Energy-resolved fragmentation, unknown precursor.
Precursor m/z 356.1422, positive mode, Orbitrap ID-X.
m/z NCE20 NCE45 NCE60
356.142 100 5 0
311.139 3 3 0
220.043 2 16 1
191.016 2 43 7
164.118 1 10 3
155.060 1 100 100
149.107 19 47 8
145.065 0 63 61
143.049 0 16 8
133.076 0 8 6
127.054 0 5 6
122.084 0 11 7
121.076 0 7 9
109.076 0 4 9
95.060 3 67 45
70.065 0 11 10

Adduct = [M+H]+
Formula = C19H21N3O2S
Smiles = Cn1cc(C2CCCN(S(=O)(=O)c3cccc4ccccc34)C2)cn1
